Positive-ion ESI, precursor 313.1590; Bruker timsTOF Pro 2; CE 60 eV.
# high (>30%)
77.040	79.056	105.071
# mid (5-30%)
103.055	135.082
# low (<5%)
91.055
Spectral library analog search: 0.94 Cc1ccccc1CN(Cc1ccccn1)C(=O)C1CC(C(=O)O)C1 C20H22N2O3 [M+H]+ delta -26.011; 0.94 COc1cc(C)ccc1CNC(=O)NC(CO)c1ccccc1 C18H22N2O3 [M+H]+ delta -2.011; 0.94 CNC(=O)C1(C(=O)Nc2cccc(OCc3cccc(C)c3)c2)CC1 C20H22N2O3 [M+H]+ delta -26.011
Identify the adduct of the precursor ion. [M+NH4]+
What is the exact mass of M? 295.1242
Chemical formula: C15H21NO3S
Which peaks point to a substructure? 91.055 = benzyl/tropylium, 77.040 = phenyl
Connectivity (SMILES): COc1ccc(C)cc1CS(=O)(=O)CCC(C)(C)C#N
